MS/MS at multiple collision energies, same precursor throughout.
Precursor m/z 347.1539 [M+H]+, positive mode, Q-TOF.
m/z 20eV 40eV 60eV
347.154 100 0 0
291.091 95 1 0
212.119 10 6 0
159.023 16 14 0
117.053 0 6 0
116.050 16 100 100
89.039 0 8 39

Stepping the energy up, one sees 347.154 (C17H23N4O2S+) lose its lead to 116.050 (C8H6N+).
Provide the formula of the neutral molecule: C17H22N4O2S. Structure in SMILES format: Cc1nn(Cc2cccc(C#N)c2)c(C)c1S(=O)(=O)NC(C)(C)C.
